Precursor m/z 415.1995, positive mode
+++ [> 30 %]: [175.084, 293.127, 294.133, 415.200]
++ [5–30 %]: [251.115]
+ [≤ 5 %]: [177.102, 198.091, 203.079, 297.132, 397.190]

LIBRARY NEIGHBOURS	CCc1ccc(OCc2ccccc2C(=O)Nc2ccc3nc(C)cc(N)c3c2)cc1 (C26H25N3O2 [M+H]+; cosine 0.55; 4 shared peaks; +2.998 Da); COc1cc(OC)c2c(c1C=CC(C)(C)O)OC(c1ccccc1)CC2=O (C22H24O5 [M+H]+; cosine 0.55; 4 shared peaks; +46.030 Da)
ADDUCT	[M+Na]+
FORMULA	C24H28N2O3
PRECURSOR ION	C24H28N2NaO3+
SMILES	CCc1ccccc1OC(C(=O)N1CCCC2(CNC(=O)C2)C1)c1ccccc1
INSTRUMENT	Bruker timsTOF Pro 2
COLLISION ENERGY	20/40/60 eV combined
CCS	197.1
